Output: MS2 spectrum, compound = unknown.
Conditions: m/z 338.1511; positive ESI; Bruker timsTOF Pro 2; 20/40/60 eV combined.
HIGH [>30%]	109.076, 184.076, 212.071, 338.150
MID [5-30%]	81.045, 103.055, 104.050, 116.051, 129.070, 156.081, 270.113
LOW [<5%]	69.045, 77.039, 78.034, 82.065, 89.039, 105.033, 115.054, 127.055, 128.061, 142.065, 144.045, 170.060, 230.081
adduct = [M+H]+
neutral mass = 337.1426
formula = C19H19N3O3
rdbe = 12
smiles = CC(Cn1cccn1)OC(=O)c1nc(-c2ccccc2)oc1C1CC1
